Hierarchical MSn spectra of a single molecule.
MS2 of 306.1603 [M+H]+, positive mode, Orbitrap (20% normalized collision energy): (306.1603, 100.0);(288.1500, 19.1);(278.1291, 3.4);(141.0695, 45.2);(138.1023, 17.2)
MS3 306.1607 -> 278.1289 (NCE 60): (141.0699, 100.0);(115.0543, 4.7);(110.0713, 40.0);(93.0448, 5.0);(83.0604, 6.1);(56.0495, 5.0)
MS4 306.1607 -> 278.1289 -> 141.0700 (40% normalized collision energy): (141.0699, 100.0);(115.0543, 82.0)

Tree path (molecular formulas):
C19H20N3O+ -(C2H4)-> C17H16N3O+ -(C6H7N3O)-> C11H9+
FORMULA	C19H19N3O
SMILES	O=C(Cc1ccc2ccccc2c1)Nc1cc(C2CCC2)[nH]n1
NAME	CDK5 inhibitor 20-223
